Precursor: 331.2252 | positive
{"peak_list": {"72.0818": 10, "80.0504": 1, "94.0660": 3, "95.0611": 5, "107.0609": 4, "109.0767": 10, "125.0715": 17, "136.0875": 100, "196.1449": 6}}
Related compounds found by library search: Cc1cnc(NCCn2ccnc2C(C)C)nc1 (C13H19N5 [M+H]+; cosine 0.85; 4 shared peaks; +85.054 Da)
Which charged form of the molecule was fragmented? [M+H]+
What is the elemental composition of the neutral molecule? C17H26N6O
Formula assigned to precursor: C17H27N6O+
Propose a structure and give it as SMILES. CCN1CCOC(CNc2ncc(C)c(C)n2)C1c1cnn(C)c1
Instrument: Bruker timsTOF Pro 2
CE: 40 eV
CCS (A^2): 181.7
